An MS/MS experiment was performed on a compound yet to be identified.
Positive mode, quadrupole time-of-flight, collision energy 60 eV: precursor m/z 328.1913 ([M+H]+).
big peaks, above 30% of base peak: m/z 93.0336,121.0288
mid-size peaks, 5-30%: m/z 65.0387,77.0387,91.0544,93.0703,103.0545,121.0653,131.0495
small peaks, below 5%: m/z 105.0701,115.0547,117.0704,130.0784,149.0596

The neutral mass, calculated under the [M+H]+ assumption, is 328.1913 - 1.0073 = 327.1840 Da.
Searched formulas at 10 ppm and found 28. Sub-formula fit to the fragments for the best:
C17H26FNO4 -1.7 ppm, 92%
C20H25NO3 +1.8 ppm, 100%
C15H26ClN5O +4.4 ppm, 92%
C14H26N5O2P +4.9 ppm, 100%
C13H22FN7O2 +6.5 ppm, 100%
Equal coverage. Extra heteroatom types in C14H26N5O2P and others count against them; C20H25NO3 stands (+1.8 ppm, RDBE 9).
Candidate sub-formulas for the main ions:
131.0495 C9H7O+, loss of C11H19NO2
121.0653 C8H9O+, loss of C12H17NO2
121.0288 C7H5O2+, loss of C13H21NO
103.0545 C8H7+, loss of C12H19NO3
93.0703 C7H9+, loss of C13H17NO3
93.0336 C6H5O+, loss of C14H21NO2
91.0544 C7H7+, loss of C13H19NO3; benzyl/tropylium
77.0387 C6H5+, loss of C14H21NO3; phenyl
65.0387 C5H5+, loss of C15H21NO3
Fragment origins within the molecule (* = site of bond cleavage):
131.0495 *C(*)(CO)Cc1ccccc1
121.0653 *c1ccccc1OCC
121.0288 *Oc1ccccc1C(*)=O
93.0703 *Cc1ccccc1
Final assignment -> N-(2-benzyl-3-hydroxy-2-methylpropyl)-2-ethoxybenzamide, C20H25NO3, CCOc1ccccc1C(=O)NCC(C)(CO)Cc1ccccc1
